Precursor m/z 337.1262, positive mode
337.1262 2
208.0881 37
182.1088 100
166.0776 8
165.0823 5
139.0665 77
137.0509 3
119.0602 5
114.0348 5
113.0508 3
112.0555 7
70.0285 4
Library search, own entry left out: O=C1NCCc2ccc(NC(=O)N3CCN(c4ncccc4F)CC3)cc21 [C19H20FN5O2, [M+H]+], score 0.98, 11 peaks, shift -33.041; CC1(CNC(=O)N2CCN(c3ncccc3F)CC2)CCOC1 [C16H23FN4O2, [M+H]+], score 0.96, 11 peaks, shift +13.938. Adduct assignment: [M+H]+. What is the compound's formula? C16H15F3N4O. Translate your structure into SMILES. O=C(Nc1cc(F)cc(F)c1)N1CCN(c2ncccc2F)CC1. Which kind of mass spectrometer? Orbitrap ID-X. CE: stepped or merged NCE 15/20/60.
